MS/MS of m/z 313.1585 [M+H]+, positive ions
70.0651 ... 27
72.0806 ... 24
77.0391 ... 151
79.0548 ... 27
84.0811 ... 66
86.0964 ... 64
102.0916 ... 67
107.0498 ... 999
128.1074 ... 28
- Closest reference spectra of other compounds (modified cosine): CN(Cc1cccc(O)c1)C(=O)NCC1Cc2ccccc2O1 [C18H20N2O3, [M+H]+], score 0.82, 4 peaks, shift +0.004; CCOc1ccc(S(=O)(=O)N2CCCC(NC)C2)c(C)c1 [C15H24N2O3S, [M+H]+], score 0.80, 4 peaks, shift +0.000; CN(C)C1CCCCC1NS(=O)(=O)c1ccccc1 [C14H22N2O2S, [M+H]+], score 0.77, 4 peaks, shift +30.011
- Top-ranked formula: C15H24N2O3S
- Which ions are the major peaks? 102.0916 C5H12NO+; 86.0964 C5H12N+; 84.0811 C5H10N+; 77.0391 C6H5+
- Class-specific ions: 77.0391 = phenyl
- functional_groups: sulfone; secondary amine; tertiary amine; benzene ring; morpholine
- Structure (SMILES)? CCN1CCOC(CNCc2ccc(S(C)(=O)=O)cc2)C1
- Can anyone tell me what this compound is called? [(4-ethylmorpholin-2-yl)methyl][(4-methanesulfonylphenyl)methyl]amine
- MS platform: Bruker timsTOF Pro 2
- Energy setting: 60 eV
- Collision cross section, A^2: 162.8
